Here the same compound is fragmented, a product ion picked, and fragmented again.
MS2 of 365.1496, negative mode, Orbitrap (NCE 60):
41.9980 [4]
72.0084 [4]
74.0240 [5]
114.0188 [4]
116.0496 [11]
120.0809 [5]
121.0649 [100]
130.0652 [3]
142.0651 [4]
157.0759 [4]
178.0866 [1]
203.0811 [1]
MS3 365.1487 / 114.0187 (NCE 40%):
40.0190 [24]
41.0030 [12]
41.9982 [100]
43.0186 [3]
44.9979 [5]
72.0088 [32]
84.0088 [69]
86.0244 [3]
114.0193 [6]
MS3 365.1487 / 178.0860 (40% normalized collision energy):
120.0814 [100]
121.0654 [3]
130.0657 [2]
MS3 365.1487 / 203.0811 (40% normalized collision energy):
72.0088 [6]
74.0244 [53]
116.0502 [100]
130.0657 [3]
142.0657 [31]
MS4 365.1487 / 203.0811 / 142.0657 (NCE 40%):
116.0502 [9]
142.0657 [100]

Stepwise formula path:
C21H21N2O4-, minus C17H17NO gives C4H4NO3-
C21H21N2O4-, minus C11H9NO2 gives C10H12NO2-
C21H21N2O4-, minus C10H10O2 gives C11H11N2O2-, minus CH3NO2 gives C10H8N-
adduct	[M-H]-
formula	C21H22N2O4
smiles	Cc1ccc(C)c(OCC(=O)NC(Cc2c[nH]c3ccccc23)C(=O)O)c1
name	2-[2-(2,5-dimethylphenoxy)acetamido]-3-(1H-indol-3-yl)propanoicacid
